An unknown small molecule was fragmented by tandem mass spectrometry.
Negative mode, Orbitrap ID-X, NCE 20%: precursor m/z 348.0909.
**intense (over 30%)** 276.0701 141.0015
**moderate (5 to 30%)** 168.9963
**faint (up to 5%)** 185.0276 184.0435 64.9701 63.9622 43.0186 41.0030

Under [M-H]-, neutral M equals 348.0909 + 1.0073 = 349.0982 Da.
44 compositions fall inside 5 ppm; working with C17H19NO5S (-0.6 ppm; RDBE 9).
Interpretation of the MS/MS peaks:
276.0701 C14H14NO3S-, loss of C3H4O2
184.0435 C8H10NO2S-, loss of C9H8O3
168.9963 C7H5O3S-, loss of C10H13NO2
141.0015 C6H5O2S-, loss of C11H13NO3
43.0186 C2H3O-, loss of C15H15NO4S
Putative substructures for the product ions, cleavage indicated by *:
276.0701 *Oc1ccc(S(=O)(=O)N(C)Cc2ccccc2)cc1*
184.0435 *S(=O)(=O)N(C)Cc1ccccc1
Note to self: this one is CCOc1ccc(S(=O)(=O)N(C)Cc2ccccc2)cc1C(=O)O, C17H19NO5S.
